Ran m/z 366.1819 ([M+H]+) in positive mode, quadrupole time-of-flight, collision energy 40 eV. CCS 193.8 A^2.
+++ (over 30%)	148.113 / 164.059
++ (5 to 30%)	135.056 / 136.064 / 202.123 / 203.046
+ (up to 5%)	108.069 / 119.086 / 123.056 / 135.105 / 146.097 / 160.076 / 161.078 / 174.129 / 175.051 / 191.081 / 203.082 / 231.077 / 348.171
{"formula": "C21H23N3O3", "smiles": "c1c(C)cc(C)c(N2CCC(Nc3ccc4c(c3)OCC(=O)N4)C2=O)c1C", "name": "7-{[2-oxo-1-(2,4,6-trimethylphenyl)pyrrolidin-3-yl]amino}-3,4-dihydro-2H-1,4-benzoxazin-3-one"}
